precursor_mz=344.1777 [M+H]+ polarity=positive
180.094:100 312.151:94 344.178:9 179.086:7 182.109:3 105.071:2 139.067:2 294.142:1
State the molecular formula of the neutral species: C19H22FN3O2. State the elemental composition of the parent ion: C19H23FN3O2+. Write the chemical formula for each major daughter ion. 312.151 C18H19FN3O+, 180.094 C9H11FN3+. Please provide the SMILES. COCc1cccc(CC(=O)N2CCN(c3ncccc3F)CC2)c1. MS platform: Bruker timsTOF Pro 2. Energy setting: 20 eV. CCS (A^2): 169.1.
